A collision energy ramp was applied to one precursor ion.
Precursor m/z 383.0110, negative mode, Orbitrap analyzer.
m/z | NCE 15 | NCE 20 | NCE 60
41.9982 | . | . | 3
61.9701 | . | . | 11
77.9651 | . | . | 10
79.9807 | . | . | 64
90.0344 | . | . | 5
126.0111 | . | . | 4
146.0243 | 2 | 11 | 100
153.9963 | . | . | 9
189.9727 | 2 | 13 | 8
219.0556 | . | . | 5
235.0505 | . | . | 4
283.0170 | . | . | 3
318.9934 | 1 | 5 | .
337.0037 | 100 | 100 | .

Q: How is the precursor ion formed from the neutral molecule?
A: [M+HCOO]-
Q: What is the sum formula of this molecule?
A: C14H11ClN2O4S
Q: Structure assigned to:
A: chlorthalidone
Q: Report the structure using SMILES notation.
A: NS(=O)(=O)c1cc(C2(O)NC(=O)c3ccccc32)ccc1Cl
